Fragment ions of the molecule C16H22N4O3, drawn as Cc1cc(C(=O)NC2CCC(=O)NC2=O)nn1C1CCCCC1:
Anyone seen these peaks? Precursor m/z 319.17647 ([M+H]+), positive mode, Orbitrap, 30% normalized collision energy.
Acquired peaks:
-----
83.08540, 3%
109.03925, 38%
126.06596, 5%
127.04976, 19%
136.03914, 3%
191.11752, 77%
208.14420, 6%
209.12825, 100%
-----
